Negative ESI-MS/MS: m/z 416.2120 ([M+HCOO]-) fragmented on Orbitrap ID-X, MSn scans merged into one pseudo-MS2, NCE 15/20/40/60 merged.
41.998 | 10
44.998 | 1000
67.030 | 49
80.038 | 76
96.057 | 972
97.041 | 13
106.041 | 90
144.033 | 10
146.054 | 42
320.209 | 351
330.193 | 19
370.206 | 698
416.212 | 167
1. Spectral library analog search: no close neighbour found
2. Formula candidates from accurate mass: C17H27F2N5O2 (+1.4 ppm), C14H28F3N5O3 (-1.7 ppm), C14H34ClN5O2S (+4.4 ppm), C20H26FN5O (+4.5 ppm), C16H31F2NO6 (+5.0 ppm); 22 CHNOPSFCl formulas within 5 ppm
3. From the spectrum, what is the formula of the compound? C17H27F2N5O2
4. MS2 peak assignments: 370.206 C17H26F2N5O2-; 320.209 C16H26N5O2-; 146.054 C5H6F2N3-; 106.041 C5H4N3-; 96.057 C4H6N3-; 80.038 C4H4N2-; 67.030 C3H3N2-
5. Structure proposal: O=C(NCc1nccn1C(F)F)NCC1(N2CCOCC2)CCCCC1
